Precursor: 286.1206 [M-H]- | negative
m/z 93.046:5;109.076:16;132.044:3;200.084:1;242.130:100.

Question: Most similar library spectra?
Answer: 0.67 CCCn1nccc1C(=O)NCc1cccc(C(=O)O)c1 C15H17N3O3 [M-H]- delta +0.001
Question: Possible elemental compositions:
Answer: C8H23ClN5O2P (+0.3 ppm), C15H17N3O3 (+3.1 ppm), C9H19F2N3O5 (-4.9 ppm), C11H21F3NO2P (+5.8 ppm); 27 CHNOPSFCl formulas within 10 ppm
Question: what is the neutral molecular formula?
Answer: C15H17N3O3
Question: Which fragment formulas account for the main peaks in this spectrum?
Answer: 242.130 C14H16N3O-; 109.076 C6H9N2-; 93.046 C5H5N2-
Question: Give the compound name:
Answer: 2-{2-[1-(propan-2-yl)-1H-pyrazole-3-amido]phenyl}acetic acid
Question: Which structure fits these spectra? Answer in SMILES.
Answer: CC(C)n1ccc(C(=O)Nc2ccccc2CC(=O)O)n1
Question: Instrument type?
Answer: Bruker timsTOF Pro 2
Question: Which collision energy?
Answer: stepped 20/40/60 eV
Question: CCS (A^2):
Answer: 258.2
